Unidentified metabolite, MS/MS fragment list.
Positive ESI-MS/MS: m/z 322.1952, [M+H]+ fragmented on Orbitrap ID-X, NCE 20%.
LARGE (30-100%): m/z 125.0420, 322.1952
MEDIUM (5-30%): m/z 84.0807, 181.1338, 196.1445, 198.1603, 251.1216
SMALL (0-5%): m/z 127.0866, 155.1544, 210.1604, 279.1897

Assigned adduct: [M+H]+. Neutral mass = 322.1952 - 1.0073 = 321.1879 Da.
5 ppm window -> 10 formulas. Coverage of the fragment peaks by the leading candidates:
C17H27N3OS +1.4 ppm, 100%
C14H28FN3O2S -2.2 ppm, 96%
C15H32NO2PS -3.8 ppm, 62%
C14H25F2N3O3 +4.7 ppm, 41%
Selected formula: C17H27N3OS (error +1.4 ppm, RDBE 6).
Product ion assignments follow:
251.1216 C13H19N2OS+, loss of pyrrolidine (C4H9N)
198.1603 C10H20N3O+, loss of C7H8S
196.1445 C10H18N3O+, loss of C7H10S
181.1338 C10H17N2O+, loss of C7H11NS
127.0866 C6H11N2O+, loss of C11H17NS
125.0420 C7H9S+, loss of C10H19N3O
84.0807 C5H10N+, loss of C12H18N2OS; tetrahydropyridinium (piperidine type)
Fragment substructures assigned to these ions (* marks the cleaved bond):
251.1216 *C1CCCN(C(=O)NCc2ccc(CC)s2)C1
198.1603 *NC(=O)N1CCCC(N2CCCC2)C1
196.1445 *NC(=O)N1CCCC(N2CCCC2)C1
181.1338 *C(=O)N1CCCC(N2CCCC2)C1
Structure: CCc1ccc(CNC(=O)N2CCCC(N3CCCC3)C2)s1 (C17H27N3OS).
